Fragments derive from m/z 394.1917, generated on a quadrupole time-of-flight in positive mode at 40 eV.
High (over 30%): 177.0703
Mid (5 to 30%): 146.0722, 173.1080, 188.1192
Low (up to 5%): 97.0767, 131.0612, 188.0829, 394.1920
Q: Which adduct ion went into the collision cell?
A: [M+H]+
Q: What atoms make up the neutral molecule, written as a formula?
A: C18H27N5O3S
Q: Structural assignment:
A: O=C(CN1CCN(S(C)(=O)=O)CC1)NCc1nc2ccccc2n1C(C)C
